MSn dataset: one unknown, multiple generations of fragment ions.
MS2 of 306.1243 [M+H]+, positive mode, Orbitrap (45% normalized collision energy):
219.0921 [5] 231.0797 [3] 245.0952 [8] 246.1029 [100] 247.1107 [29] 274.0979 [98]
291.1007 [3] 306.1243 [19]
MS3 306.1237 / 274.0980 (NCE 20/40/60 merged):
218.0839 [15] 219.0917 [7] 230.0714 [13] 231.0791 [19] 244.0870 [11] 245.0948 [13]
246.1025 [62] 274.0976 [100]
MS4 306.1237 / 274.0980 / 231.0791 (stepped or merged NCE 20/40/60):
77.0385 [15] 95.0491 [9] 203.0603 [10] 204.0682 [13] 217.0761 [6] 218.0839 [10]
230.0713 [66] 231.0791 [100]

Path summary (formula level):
C18H16N3O2+, minus CH4O gives C17H12N3O+, minus C2H3O gives C15H9N3+
1. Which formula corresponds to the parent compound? C18H15N3O2
2. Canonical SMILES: COC(=O)c1c(-c2ccccc2)nc2n(C)c3ccccc3n12
